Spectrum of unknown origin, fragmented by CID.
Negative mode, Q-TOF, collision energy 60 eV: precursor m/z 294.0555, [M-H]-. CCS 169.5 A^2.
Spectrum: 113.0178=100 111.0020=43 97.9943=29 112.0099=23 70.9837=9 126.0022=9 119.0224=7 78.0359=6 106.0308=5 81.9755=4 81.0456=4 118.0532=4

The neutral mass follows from [M-H]- as 294.0555 + 1.0073 = 295.0628 Da.
Accurate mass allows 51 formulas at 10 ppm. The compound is C12H13N3O4S (+0.3 ppm, 8 rings plus double bonds).
Fragment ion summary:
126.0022 C5H4NOS-, loss of C7H8N2O3
113.0178 C4H5N2S-, loss of C8H7NO4
112.0099 C4H4N2S-, loss of C8H8NO4
111.0020 C4H3N2S-, loss of C8H9NO4
106.0308 C6H4NO-, loss of C6H8N2O3S
81.9755 C3NS-, loss of C9H12N2O4
81.0456 C4H5N2-, loss of C8H7NO4S
78.0359 C5H4N-, loss of C7H8N2O4S
Possible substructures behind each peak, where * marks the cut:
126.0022 *Cc1nc(C(*)=O)cs1
113.0178 *NCc1nc(*)cs1
112.0099 *NCc1nc(*)cs1
111.0020 *NCc1nc(*)cs1
Result: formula C12H13N3O4S, SMILES CCc1noc(C)c1C(=O)NCc1nc(C(=O)O)cs1
